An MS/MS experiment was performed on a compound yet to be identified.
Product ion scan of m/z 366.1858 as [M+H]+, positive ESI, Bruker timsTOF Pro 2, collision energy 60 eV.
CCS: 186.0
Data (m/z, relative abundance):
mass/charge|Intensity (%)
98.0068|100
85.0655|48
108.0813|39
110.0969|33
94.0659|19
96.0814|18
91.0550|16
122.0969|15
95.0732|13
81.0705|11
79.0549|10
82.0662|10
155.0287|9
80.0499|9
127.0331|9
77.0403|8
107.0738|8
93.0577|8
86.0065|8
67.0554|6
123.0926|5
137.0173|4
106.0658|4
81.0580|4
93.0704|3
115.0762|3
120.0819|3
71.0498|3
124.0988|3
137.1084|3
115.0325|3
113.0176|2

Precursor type [M+H]+; M(neutral) = 366.1858 - 1.0073 = 365.1785 Da.
Taking C18H27N3O3S from the 49 candidates at 10 ppm (+3.3 ppm error, RDBE 7).
Subformula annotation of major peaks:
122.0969 C8H12N+, loss of C10H16N2O3S
110.0969 C7H12N+, loss of C11H16N2O3S
108.0813 C7H10N+, loss of C11H18N2O3S
98.0068 C4H4NS+, loss of C14H24N2O3
96.0814 C6H10N+, loss of C12H18N2O3S
95.0732 C6H9N+, loss of C12H19N2O3S
94.0659 C6H8N+, loss of C12H20N2O3S
91.0550 C7H7+, loss of C11H21N3O3S
85.0655 C5H9O+, loss of C13H19N3O2S
What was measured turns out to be n1ccsc1CN(C(=O)COCC1CCCO1)C1CC12CCNCC2, i.e. C18H27N3O3S.
